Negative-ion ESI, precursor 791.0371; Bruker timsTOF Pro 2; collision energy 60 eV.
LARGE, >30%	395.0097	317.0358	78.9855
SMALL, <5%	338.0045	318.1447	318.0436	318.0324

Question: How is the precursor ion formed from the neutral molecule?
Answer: [2M-H]-
Question: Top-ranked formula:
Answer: C13H17ClN2O6S2
Question: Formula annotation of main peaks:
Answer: 78.9855 CH3O2S-
Question: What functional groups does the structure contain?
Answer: carboxylic acid, amide, sulfonamide, morpholine, thiophene, aryl chloride
Question: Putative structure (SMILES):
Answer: CS(=O)(=O)N(CC(=O)O)CC1CN(C(=O)c2sccc2Cl)CCO1
Question: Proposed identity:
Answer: 2-(N-{[4-(3-chlorothiophene-2-carbonyl)morpholin-2-yl]methyl}methanesulfonamido)acetic acid
